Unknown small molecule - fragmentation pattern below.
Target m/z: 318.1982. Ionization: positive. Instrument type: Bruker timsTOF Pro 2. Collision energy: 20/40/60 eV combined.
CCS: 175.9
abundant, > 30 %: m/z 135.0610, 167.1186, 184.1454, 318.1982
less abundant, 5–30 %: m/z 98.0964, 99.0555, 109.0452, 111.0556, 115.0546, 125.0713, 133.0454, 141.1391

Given [M+H]+, one obtains M = 318.1982 - 1.0073 = 317.1909 Da.
Filtering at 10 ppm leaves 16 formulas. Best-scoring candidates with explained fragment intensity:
C15H25F2N3O2 -1.8 ppm, 67%
C18H24FN3O +1.8 ppm, 100%
C10H23N9O3 -4.6 ppm, 65%
C13H27N5O2S +7.5 ppm, 65%
C15H28FN3OS -8.8 ppm, 67%
Since C18H24FN3O explains more fragment intensity than any rival, it was chosen (+1.8 ppm, RDBE 8).
Going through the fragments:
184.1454 C9H18N3O+, loss of C9H7F
167.1186 C9H15N2O+, loss of C9H10FN
141.1391 C8H17N2+, loss of C10H8FNO
135.0610 C9H8F+, loss of C9H17N3O
133.0454 C9H6F+, loss of C9H19N3O
115.0546 C9H7+, loss of C9H18FN3O
111.0556 C5H7N2O+, loss of C13H18FN
109.0452 C7H6F+, loss of C11H19N3O; fluorobenzyl
98.0964 C6H12N+, loss of C12H13FN2O
Compound: c12cccc(F)c1CCC2NC(=O)N1CCC2CCC(C1)N2C; Formula: C18H24FN3O
Stereoisomers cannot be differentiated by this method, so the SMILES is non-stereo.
